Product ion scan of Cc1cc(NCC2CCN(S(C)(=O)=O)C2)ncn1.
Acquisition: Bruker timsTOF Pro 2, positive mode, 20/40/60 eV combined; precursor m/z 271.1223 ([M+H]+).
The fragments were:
strong, >30%: 123.0800 271.1227 [C11H19N4O2S+] | medium, 5-30%: 94.0530 [C5H6N2+] 110.0717 [C5H8N3+] 122.0715 [C6H8N3+] 150.1029 [C8H12N3+] | weak, <5%: 148.0873 [C8H10N3+]
CCS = 157.1
